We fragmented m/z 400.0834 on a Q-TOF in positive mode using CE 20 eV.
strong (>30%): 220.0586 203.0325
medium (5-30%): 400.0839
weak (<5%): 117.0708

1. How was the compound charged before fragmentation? [M+H]+
2. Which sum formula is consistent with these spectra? C18H16F3NO4S
3. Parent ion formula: C18H17F3NO4S+
4. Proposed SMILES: O=C(NC1CS(=O)(=O)Cc2ccccc21)c1ccc(OCC(F)(F)F)cc1
